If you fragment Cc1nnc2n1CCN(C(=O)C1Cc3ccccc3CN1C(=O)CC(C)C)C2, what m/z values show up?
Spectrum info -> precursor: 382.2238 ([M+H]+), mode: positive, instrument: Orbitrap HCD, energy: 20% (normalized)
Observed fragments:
strong (>30%): 244.1332 [C15H18NO2+] 216.1384 [C14H18NO+] 132.0806 [C9H10N+]
medium (5-30%): 382.2236 [C21H28N5O2+] 139.0976 [C6H11N4+] 190.1339
weak (<5%): 298.1668 [C16H20N5O+] 178.1334
